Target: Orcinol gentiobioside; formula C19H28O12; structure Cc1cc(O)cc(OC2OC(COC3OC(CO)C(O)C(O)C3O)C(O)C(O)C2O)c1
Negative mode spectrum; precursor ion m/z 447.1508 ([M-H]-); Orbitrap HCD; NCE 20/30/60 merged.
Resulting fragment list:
strong (>30%): 59.0132 [C2H3O2-] 71.0132 [C3H3O2-] 89.0238 [C3H5O3-] 101.0238 [C4H5O3-] 119.0343 [C4H7O4-] 123.0444 [C7H7O2-] 125.0237 [C6H5O3-] 323.0973 [C12H19O10-] 447.1499 [C19H27O12-]
medium (5-30%): 85.0289 [C4H5O2-] 113.0238 [C5H5O3-] 131.0343 [C5H7O4-] 143.0342 [C6H7O4-] 161.0447 [C6H9O5-] 179.0552 [C6H11O6-] 221.0657 [C8H13O7-]
